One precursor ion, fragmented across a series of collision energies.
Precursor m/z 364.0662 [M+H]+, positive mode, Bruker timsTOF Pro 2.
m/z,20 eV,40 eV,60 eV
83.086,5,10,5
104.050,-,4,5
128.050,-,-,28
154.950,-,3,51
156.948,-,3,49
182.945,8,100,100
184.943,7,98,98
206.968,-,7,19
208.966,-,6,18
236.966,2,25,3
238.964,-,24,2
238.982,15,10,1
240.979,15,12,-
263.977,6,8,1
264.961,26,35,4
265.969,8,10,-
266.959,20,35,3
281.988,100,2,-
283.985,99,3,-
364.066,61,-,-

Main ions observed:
281.988 C10H9BrN3O2+, 265.969 C10H7BrN2O2+, 264.961 C10H6BrN2O2+, 238.982 C9H8BrN2O+, 236.966 C9H6BrN2O+, 154.950 C6H4Br+, 83.086 C6H11+
What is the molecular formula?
C16H18BrN3O2
SMILES:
O=C(Cc1noc(-c2ccccc2Br)n1)NC1CCCCC1
